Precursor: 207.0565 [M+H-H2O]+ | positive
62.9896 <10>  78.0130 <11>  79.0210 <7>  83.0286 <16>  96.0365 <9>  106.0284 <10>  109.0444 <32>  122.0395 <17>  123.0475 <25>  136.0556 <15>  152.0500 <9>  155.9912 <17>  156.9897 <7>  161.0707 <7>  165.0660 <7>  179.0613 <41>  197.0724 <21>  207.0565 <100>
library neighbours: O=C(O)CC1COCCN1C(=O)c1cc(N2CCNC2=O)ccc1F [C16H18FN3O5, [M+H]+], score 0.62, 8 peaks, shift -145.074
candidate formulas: C10H9FN2O3 (+0.3 ppm), C7H14Cl2N4 (+1.1 ppm), C8H11F3N2S (+1.3 ppm), C11H13O3P (-2.0 ppm), C7H10F2N2O4 (-4.8 ppm); 8 CHNOPSFCl formulas within 5 ppm
formula: C10H9FN2O3
fragments: 179.0613 C9H8FN2O+, 152.0500 C8H7FNO+, 136.0556 C8H7FN+, 123.0475 C7H6FN+, 122.0395 C7H5FN+, 109.0444 C7H6F+, 106.0284 C6H4NO+, 96.0365 C6H5F+
rdbe: 7
smiles: O=C(O)c1cc(N2CCNC2=O)ccc1F
name: 2-fluoro-5-(2-oxoimidazolidin-1-yl)benzoic acid
instrument: Orbitrap ID-X
collision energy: stepped or merged NCE 20/30/60
